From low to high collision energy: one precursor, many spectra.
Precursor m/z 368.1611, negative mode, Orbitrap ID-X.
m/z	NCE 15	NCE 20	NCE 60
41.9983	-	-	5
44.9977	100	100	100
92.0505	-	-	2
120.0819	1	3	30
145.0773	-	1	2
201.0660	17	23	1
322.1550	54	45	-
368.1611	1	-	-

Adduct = [M+HCOO]-
Fragments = 322.1550 C19H20N3O2-; 201.0660 C11H9N2O2-; 120.0819 C8H10N-
Formula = C19H21N3O2
Smiles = Cc1cc(C)cc(NC(=O)NC2CCN(c3ccccc3)C2=O)c1
Name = 1-(3,5-DIMETHYLPHENYL)-3-(2-OXO-1-PHENYLPYRROLIDIN-3-YL)UREA
